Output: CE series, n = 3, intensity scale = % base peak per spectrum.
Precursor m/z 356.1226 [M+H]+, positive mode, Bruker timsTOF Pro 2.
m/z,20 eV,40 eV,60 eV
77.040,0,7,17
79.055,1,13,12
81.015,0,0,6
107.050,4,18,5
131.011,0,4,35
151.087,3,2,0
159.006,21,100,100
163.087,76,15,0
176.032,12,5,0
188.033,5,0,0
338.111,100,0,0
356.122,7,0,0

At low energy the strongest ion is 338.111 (C16H15F3N3O2+), but at high energy 159.006 (C7H2F3O+) outgrows it.
1. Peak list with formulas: 338.111 C16H15F3N3O2+; 176.032 C7H5F3NO+; 163.087 C9H11N2O+; 159.006 C7H2F3O+; 131.011 C6H2F3+
2. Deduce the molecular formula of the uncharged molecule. C16H16F3N3O3
3. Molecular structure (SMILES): Cc1noc(C2CC(O)C(CNC(=O)c3ccc(F)c(F)c3F)C2)n1
